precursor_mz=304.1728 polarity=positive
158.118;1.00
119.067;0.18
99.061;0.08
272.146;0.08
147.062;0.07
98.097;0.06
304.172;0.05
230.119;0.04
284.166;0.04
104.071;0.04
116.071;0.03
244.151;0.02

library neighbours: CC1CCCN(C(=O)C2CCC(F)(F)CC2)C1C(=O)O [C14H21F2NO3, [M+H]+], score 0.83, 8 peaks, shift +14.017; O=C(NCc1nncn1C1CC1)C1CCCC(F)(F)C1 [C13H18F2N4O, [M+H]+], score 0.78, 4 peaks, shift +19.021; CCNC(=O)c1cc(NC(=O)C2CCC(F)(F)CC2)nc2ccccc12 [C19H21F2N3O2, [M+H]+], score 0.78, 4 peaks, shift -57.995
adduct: [M+H]+
formula: C15H23F2NO3
smiles: COC(=O)C(C)N(C(=O)C1CCC(F)(F)CC1)C1CCC1
instrument: Bruker timsTOF Pro 2
collision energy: 20 eV
ccs: 169.3
